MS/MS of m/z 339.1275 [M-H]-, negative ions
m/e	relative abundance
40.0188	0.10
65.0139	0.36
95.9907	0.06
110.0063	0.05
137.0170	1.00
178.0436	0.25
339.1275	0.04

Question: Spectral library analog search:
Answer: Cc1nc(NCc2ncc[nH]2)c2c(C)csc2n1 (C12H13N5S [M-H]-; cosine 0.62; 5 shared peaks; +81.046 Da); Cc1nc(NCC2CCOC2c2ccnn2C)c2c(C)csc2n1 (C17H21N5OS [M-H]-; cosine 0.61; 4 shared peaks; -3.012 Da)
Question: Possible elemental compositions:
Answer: C14H25FO6S (-2.4 ppm), C18H20N4OS (-3.0 ppm), C9H19F2N8O2P (+3.3 ppm), C18H25FOS2 (+5.0 ppm); 31 CHNOPSFCl formulas within 5 ppm
Question: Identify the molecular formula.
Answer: C18H20N4OS
Question: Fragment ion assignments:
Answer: 178.0436 C8H8N3S-; 110.0063 C5H4NS-; 95.9907 C4H2NS-; 65.0139 C3HN2-; 40.0188 C2H2N-
Question: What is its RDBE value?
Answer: 11
Question: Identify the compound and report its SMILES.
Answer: Cc1nc(C)c(-c2cc(C(=O)NCCCc3ccccc3)n[nH]2)s1
Question: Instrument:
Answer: Orbitrap ID-X
Question: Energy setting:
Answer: NCE 45%
